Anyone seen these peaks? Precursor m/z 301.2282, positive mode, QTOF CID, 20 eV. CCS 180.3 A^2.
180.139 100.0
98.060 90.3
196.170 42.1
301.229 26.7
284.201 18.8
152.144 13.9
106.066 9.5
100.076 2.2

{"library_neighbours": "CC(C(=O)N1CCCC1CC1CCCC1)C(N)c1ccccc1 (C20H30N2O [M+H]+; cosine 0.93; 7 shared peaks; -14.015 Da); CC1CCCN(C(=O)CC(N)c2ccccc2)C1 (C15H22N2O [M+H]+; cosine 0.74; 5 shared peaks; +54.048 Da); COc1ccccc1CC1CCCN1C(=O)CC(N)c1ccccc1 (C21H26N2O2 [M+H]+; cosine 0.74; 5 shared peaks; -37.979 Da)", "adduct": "[M+H]+", "formula": "C19H28N2O", "fragments": "196.170 C12H22NO+, 180.139 C11H18NO+, 98.060 C5H8NO+", "smiles": "NC(CC(=O)N1CCCC1CC1CCCC1)c1ccccc1", "name": "3-amino-1-[2-(cyclopentylmethyl)pyrrolidin-1-yl]-3-phenylpropan-1-one"}
